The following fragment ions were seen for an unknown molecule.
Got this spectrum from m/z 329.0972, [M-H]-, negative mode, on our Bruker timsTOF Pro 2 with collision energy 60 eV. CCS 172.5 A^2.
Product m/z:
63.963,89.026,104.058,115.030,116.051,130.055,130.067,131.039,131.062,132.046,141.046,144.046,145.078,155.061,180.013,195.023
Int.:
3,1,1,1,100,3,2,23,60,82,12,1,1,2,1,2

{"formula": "C17H18N2O3S", "smiles": "Cc1cc(C#N)ccc1S(=O)(=O)NC(CO)Cc1ccccc1"}
